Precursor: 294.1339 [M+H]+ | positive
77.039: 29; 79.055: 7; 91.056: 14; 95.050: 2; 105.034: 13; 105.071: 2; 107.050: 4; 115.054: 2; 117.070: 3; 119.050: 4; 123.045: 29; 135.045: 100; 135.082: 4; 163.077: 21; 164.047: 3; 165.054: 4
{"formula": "C15H19NO5", "fragments": "135.045 C8H7O2+; 123.045 C7H7O2+; 77.039 C6H5+", "smiles": "O=C(O)CCNC(=O)CCc1ccc2c(c1)OCCCO2", "instrument": "Bruker timsTOF Pro 2", "collision_energy": "60 eV", "ccs": "163.5"}
